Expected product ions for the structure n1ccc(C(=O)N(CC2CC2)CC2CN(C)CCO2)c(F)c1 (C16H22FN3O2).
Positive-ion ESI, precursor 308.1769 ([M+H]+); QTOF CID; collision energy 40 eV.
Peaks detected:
mz	Rel. Int.
70.0660	6
84.0814	4
86.0970	20
88.0763	5
96.0815	11
98.0407	6
100.0762	4
112.0761	43
114.0918	100
124.0197	37
179.0622	5
254.1305	4
